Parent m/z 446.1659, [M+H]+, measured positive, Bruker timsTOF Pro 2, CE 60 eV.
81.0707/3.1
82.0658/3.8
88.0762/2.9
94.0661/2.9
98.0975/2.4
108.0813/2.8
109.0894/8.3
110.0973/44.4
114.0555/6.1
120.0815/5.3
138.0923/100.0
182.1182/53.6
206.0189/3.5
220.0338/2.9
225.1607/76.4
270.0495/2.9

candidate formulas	C20H26ClF2N3O4 (+1.4 ppm), C16H19F4N9O2 (-2.6 ppm), C17H30ClF2N3O4S (-6.2 ppm), C14H25F2N5O9 (-7.7 ppm), C18H25F6N3OS (-8.2 ppm); 195 CHNOPSFCl formulas within 10 ppm
formula	C20H26ClF2N3O4
rdbe	8
smiles	CC(C(=O)Nc1ccc(OC(F)F)c(Cl)c1)N1CCC(C(=O)N2CCOCC2)CC1
